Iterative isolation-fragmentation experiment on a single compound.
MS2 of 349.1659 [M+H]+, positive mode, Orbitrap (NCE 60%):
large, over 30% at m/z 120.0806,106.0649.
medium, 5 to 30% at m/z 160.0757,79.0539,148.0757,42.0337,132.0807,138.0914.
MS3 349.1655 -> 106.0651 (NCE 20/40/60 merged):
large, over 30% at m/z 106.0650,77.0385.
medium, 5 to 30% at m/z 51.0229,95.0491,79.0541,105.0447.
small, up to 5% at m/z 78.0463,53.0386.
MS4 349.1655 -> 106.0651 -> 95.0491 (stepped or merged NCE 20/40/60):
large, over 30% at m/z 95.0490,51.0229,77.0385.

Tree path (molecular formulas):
C20H21N4O2+ -(C13H13N3O2)-> C7H8N+
formula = C20H20N4O2
smiles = c1cc(-c2nc(C3CC(=O)N(c4ccccc4)C3)no2)cc(N(C)C)c1
name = 4-{5-[3-(dimethylamino)phenyl]-1,2,4-oxadiazol-3-yl}-1-phenylpyrrolidin-2-one
